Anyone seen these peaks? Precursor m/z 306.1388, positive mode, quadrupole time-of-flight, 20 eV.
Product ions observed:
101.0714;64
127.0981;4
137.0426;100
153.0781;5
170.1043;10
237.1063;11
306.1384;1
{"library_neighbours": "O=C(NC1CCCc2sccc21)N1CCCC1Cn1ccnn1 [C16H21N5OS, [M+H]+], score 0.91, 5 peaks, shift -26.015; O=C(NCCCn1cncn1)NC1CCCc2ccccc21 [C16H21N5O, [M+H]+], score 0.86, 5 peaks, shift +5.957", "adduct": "[M+H]+", "neutral_mass": "305.1310", "candidate_formulas": "C14H19N5OS (+1.6 ppm), C11H20FN5O2S (-2.1 ppm), C11H23N5OS2 (-9.4 ppm); 27 CHNOPSFCl formulas within 10 ppm", "formula": "C14H19N5OS", "precursor_ion": "C14H20N5OS+", "smiles": "C(C(C)NC(=O)NC1CCCc2sccc21)n1cncn1"}
